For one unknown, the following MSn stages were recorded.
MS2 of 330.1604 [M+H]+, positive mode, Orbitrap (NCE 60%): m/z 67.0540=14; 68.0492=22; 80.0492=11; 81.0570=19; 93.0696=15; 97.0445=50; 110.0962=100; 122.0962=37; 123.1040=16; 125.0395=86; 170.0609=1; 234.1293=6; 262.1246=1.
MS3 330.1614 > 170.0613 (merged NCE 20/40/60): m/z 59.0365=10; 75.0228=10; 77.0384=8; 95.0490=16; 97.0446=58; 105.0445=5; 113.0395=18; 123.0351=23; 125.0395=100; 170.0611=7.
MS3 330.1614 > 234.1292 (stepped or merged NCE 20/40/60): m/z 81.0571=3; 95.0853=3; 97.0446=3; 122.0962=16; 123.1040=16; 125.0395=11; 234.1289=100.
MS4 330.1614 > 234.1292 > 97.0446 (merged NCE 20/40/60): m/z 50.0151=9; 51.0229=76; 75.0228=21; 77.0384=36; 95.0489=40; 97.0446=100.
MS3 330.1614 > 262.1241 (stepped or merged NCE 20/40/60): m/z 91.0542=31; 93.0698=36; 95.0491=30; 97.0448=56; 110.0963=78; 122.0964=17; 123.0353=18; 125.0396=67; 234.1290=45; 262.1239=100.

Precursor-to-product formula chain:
C18H21FN3O2+ -(C10H12N2)-> C8H9FNO2+
C18H21FN3O2+ -(C4H4N2O)-> C14H17FNO+ -(C8H11NO)-> C6H6F+
C18H21FN3O2+ -(C3H4N2)-> C15H17FNO2+
Which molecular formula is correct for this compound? C18H20FN3O2. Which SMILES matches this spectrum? O=C(COc1ccccc1F)N1C2CCC1CC(n1cccn1)C2.
